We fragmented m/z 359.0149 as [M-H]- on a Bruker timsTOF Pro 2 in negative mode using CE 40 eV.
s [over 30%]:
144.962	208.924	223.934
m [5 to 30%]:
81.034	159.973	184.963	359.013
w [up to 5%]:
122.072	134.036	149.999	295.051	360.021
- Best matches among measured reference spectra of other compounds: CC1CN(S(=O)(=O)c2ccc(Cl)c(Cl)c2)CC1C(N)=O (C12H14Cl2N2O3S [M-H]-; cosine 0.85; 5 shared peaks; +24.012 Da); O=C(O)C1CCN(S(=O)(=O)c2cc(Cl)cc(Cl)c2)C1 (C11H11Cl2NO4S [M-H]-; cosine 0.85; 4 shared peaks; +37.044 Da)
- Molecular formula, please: C13H14Cl2N4O2S
- Major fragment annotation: 223.934 C6H4Cl2NO2S-, 208.924 C6H3Cl2O2S-, 144.962 C6H3Cl2-, 122.072 C6H8N3-
- Proposed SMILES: C1C(c2nnc[nH]2)CCCN1S(=O)(=O)c1cc(Cl)cc(Cl)c1
